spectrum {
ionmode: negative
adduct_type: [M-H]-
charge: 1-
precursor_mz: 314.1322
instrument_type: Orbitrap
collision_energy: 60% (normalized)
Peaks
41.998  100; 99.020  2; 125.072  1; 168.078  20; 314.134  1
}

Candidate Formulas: C14H19F2N3O3 (+0.1 ppm), C17H21N3OS (-3.4 ppm), C11H26ClN3O3S (+3.6 ppm); 17 CHNOPSFCl formulas within 5 ppm
Formula: C14H19F2N3O3
Diagnostic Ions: 41.998 = cyanate
Smiles: O=C1NC(=O)C2(CCCN(C(=O)C3CCC(F)(F)CC3)C2)N1
